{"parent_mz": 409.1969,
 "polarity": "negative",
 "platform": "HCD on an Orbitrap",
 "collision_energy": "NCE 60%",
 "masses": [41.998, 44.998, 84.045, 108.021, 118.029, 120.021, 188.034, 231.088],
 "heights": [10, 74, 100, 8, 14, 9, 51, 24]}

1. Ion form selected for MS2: [M+HCOO]-
2. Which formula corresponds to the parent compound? C19H28N2O5
3. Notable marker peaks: 41.998 = cyanate
4. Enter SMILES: COC(=O)CCCNC(=O)C(CC(C)C)NC(=O)c1ccc(OC)cc1
